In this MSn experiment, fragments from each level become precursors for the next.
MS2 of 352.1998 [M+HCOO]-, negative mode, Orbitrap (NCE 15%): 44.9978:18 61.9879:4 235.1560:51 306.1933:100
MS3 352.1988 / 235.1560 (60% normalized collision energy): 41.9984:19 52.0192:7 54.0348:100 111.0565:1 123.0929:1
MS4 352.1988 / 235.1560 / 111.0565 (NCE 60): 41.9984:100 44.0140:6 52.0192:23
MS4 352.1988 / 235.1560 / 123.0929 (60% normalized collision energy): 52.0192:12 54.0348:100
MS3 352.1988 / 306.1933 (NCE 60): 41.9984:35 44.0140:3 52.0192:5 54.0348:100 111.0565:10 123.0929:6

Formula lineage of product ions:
C16H26N5O4-, minus C4H7NO3 gives C12H19N4O-, minus C7H12N2 gives C5H7N2O-
C16H26N5O4-, minus C4H7NO3 gives C12H19N4O-, minus C5H8N2O gives C7H11N2-
C16H26N5O4-, minus CH2O2 gives C15H24N5O2-
Question: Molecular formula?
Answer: C15H25N5O2
Question: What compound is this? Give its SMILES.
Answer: CCNC(=O)N1CCC(NC(=O)c2cc(C(C)C)nn2C)C1
